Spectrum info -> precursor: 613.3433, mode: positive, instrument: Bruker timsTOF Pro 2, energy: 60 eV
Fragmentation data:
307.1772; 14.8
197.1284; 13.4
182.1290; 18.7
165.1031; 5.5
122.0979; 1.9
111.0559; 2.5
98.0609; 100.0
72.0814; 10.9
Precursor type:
[2M+H]+
MONOISOTOPIC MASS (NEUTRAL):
306.1692
Suggest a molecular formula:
C15H22N4O3
Determine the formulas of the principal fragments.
307.1772 C15H23N4O3+, 182.1290 C9H16N3O+, 98.0609 C5H8NO+
Please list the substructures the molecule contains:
amide, lactam
Structure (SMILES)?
CC(C)C(NC(=O)C1CCCC(=O)N1)c1nc(C2CC2)no1
